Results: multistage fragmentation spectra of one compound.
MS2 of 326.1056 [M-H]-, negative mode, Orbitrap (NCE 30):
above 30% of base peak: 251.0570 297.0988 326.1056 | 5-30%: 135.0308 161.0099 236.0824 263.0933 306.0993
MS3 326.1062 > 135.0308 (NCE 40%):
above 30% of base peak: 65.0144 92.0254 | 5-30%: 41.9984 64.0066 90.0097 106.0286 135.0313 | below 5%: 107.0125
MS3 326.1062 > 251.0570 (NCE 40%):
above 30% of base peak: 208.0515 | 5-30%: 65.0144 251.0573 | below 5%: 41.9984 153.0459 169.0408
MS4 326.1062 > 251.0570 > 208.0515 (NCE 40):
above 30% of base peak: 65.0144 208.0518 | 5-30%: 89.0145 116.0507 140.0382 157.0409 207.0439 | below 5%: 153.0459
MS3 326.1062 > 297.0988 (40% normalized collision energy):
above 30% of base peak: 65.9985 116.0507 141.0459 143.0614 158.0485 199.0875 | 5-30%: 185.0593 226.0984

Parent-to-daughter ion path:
C16H13FN5O2- -(C11H10FNO)-> C5H3N4O-
C16H13FN5O2- -(C3H6FN)-> C13H7N4O2- -(CHNO)-> C12H6N3O-
FORMULA: C16H14FN5O2
SMILES: O=c1[nH]cnc2c(C(=O)N(Cc3ccccc3F)C3CC3)[nH]nc12
